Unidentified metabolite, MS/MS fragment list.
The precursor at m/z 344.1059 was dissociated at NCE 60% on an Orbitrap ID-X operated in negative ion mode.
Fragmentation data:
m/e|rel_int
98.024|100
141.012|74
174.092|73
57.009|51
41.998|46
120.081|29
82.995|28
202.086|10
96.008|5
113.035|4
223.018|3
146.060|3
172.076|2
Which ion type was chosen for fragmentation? [M-H]-. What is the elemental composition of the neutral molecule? C17H19N3O3S. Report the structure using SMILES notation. Cc1ccc(NC(=O)CCC(=O)NNC(=O)c2cccs2)cc1C.
